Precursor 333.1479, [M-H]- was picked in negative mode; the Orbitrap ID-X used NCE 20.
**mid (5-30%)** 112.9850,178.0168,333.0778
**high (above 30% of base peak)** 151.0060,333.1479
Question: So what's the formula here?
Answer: C17H23ClN4O
Question: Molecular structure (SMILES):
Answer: CC(C)(C)CC(C)(C)NC(=O)c1cc(-n2cnnc2)ccc1Cl
